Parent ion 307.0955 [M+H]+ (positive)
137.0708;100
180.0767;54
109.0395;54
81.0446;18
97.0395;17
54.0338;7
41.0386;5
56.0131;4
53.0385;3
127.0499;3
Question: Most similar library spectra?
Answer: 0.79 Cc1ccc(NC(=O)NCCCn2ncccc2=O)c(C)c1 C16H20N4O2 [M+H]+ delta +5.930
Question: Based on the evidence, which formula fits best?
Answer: C14H15ClN4O2
Question: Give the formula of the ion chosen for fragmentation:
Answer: C14H16ClN4O2+
Question: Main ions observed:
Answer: 180.0767 C8H10N3O2+, 137.0708 C7H9N2O+, 109.0395 C5H5N2O+
Question: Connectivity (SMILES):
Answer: O=C(NCCCn1ncccc1=O)Nc1ccc(Cl)cc1
Question: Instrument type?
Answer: Orbitrap ID-X, MSn scans merged into one pseudo-MS2
Question: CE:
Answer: stepped or merged NCE 15/20/40/60
